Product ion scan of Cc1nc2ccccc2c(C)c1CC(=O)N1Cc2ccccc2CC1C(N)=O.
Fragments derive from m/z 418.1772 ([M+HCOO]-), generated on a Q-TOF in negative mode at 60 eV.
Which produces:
170.098=1000 = C12H12N-
196.077=341 = C13H10NO-
201.067=216 = C11H9N2O2-
181.054=71 = C12H7NO-
175.087=35 = C10H11N2O-
